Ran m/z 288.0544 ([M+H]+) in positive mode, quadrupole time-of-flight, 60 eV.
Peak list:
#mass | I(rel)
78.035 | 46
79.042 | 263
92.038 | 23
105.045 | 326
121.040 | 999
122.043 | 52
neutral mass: 287.0462
formula: C14H10ClN3O2
rdbe: 11
groups: methoxy, benzene ring, pyridine, aryl chloride
smiles: COc1ccc(Cl)cc1-c1nc(-c2ccncc2)no1
name: 4-[5-(5-chloro-2-methoxyphenyl)-1,2,4-oxadiazol-3-yl]pyridine
